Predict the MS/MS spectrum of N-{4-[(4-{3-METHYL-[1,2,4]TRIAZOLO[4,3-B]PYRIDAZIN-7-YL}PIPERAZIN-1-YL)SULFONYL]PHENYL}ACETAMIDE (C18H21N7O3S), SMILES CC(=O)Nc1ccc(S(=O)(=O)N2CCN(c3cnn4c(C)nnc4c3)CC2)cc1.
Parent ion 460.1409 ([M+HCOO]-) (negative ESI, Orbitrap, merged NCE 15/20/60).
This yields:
strong (>30%): 414.1354 [C18H20N7O3S-] 149.0473 147.0667 133.0525 [C6H5N4-]
medium (5-30%): 174.0775 171.0224 122.0240 120.0435 [C5H4N4-]
weak (<5%): 198.0236 [C8H8NO3S-] 134.0242 94.0294
